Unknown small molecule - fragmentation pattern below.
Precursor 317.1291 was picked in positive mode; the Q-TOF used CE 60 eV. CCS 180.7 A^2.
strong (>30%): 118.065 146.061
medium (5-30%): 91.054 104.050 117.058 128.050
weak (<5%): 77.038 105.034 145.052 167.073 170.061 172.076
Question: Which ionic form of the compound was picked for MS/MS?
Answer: [M+H]+
Question: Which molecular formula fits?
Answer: C20H16N2O2
Question: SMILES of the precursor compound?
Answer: Cc1oc(-c2ccccc2)nc1COc1ccc2ncccc2c1
